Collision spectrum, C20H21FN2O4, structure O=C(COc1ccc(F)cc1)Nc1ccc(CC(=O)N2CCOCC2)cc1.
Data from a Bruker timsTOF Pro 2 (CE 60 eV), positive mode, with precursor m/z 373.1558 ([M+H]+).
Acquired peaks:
88.0761:423[C4H10NO+] 91.0544:206[C7H7+] 95.0296:517[C6H4F+] 97.0450:279[C6H6F+] 105.0704:639 106.0654:443[C7H8N+] 118.0657:913[C8H8N+] 119.0732:999[C8H9N+] 125.0404:223[C7H6FO+] 131.0496:196[C9H7O+] 146.0605:219[C9H8NO+] 148.0760:419[C9H10NO+]
CCS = 201.0
